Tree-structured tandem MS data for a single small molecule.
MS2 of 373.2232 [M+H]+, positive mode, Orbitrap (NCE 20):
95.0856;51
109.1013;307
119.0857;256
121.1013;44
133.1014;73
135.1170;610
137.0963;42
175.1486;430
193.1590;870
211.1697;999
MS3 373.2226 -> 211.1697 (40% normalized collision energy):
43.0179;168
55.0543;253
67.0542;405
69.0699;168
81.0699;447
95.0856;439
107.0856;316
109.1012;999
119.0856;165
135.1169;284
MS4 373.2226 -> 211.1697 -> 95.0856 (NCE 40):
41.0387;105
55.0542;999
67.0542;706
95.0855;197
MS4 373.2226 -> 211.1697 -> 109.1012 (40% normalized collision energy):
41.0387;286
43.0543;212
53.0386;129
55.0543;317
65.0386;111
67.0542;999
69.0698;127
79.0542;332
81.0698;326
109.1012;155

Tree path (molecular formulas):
C19H33O7+ -(C6H10O5)-> C13H23O2+ -(C6H12O2)-> C7H11+
C19H33O7+ -(C6H10O5)-> C13H23O2+ -(C5H10O2)-> C8H13+
FORMULA	C19H32O7
NP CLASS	Terpenoids > Apocarotenoids
SMILES	C1(OC(C)CCC2C(C)=CC(=O)CC2(C)C)OC(CO)C(O)C(O)C1O
NAME	3,5,5-Trimethyl-4-[3-(beta-D-glucopyranosyloxy)butyl]-2-cyclohexene-1-one
